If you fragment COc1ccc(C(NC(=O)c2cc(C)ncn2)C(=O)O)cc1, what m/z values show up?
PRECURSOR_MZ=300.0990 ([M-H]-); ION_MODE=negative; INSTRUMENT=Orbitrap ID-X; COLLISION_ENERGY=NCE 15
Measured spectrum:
strong (>30%): 228.1145 256.1095
medium (5-30%): 212.0833 240.0782 241.0862 260.1044
weak (<5%): 213.0911 288.0995
